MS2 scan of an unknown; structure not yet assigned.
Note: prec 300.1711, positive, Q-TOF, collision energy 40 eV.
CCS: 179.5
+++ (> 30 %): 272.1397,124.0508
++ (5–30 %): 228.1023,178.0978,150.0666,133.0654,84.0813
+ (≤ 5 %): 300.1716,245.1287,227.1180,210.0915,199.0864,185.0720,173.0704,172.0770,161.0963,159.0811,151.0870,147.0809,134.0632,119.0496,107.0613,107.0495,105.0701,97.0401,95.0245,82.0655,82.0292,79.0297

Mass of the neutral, [M+H]+ basis: 300.1711 - 1.0073 = 299.1638 Da
With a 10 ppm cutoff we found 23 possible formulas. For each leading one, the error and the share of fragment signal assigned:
C17H21N3O2 +1.5 ppm, 97%
C11H27Cl2N5 -1.8 ppm, 78%
C14H22FN3O3 -2.3 ppm, 87%
C12H22ClN7 +4.4 ppm, 94%
C10H18FN9O +6.6 ppm, 92%
C17H21N3O2 explains the most fragment signal, so it is taken as the formula (+1.5 ppm, 9 rings plus double bonds).
MS2 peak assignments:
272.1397 C15H18N3O2+, loss of ethylene (C2H4)
178.0978 C9H12N3O+, loss of C8H10O
150.0666 C7H8N3O+, loss of C10H14O
133.0654 C9H9O+, loss of C8H13N3O
124.0508 C5H6N3O+, loss of C12H16O
107.0495 C7H7O+, loss of C10H15N3O
84.0813 C5H10N+, loss of C12H12N2O2; tetrahydropyridinium (piperidine type)
Solution: 4-[1-(6-ethoxypyrimidin-4-yl)piperidin-4-yl]phenol (C17H21N3O2), SMILES CCOc1cc(N2CCC(c3ccc(O)cc3)CC2)ncn1.
